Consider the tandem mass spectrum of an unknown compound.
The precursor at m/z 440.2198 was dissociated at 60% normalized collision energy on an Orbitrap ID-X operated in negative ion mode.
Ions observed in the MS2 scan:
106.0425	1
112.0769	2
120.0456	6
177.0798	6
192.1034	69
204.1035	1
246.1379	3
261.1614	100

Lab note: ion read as [M-H]-, so M = 440.2198 + 1.0073 = 441.2271 Da.
Candidates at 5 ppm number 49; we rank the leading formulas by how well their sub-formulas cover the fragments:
C17H31N9O3S 0.0 ppm, 100%
C21H32FN3O6 -1.0 ppm, 100%
C24H31N3O5 +1.6 ppm, 100%
C19H32ClN7O3 +3.5 ppm, 100%
Parsimony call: C24H31N3O5 (+1.6 ppm, RDBE 11) beats C17H31N9O3S, which covers the fragments equally but needs more heteroatom kinds.
Consistent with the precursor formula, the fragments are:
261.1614 C15H21N2O2-, loss of C9H9NO3
192.1034 C11H14NO2-, loss of C13H16N2O3
177.0798 C10H11NO2-, loss of C14H19N2O3
120.0456 C7H6NO-, loss of C17H24N2O4
Matched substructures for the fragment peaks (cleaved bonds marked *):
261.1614 *N1CCCC(C)(C(=O)NCc2cccc(OC)c2)C1
192.1034 *C(*)(C)C(=O)NCc1cccc(OC)c1
Solution: N1-(3,5-DIMETHOXYPHENYL)-N3-[(3-METHOXYPHENYL)METHYL]-3-METHYLPIPERIDINE-1,3-DICARBOXAMIDE (C24H31N3O5), SMILES COc1cccc(CNC(=O)C2(C)CCCN(C(=O)Nc3cc(OC)cc(OC)c3)C2)c1.
